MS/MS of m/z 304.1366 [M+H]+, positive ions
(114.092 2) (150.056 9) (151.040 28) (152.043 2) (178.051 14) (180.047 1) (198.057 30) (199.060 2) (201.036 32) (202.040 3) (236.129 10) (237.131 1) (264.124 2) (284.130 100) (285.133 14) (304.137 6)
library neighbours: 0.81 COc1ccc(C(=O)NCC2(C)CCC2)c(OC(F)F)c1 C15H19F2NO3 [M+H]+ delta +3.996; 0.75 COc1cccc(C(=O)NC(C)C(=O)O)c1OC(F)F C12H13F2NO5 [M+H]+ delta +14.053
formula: C14H19F2NO4
neutral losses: FH (hydrogen fluoride) to 284.130
smiles: COc1cccc(C(=O)NC(CO)C(C)C)c1OC(F)F
instrument: Bruker timsTOF Pro 2
collision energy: 20 eV
